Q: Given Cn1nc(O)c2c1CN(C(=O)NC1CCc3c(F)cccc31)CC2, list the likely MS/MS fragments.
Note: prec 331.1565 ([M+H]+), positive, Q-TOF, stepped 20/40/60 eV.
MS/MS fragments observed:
80.050 = 2
82.066 = 3
96.045 = 2
107.061 = 3
109.046 = 4 C7H6F+
115.055 = 9
125.071 = 33 C6H9N2O+
133.045 = 4 C9H6F+
135.061 = 29 C9H8F+
137.071 = 5 C7H9N2O+
138.067 = 7
152.082 = 32
154.098 = 32
180.077 = 3 C8H10N3O2+
181.074 = 2 C7H9N4O2+
196.096 = 4 C8H12N4O2+
197.104 = 11 C8H13N4O2+
331.158 = 100 C17H20FN4O2+
CCS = 181.2
